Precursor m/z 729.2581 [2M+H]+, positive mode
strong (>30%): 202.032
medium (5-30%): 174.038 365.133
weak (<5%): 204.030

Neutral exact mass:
364.1245
Composition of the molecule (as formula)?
C21H20N2O2S
Formula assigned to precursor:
C42H41N4O4S2+
Resolved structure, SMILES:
Cc1nc(-c2cccc(C(=O)N3CC(COc4ccccc4)C3)c2)cs1
What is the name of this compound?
2-methyl-4-{3-[3-(phenoxymethyl)azetidine-1-carbonyl]phenyl}-1,3-thiazole
Which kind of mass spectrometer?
Bruker timsTOF Pro 2
Collision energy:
60 eV
Collision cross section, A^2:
262.8
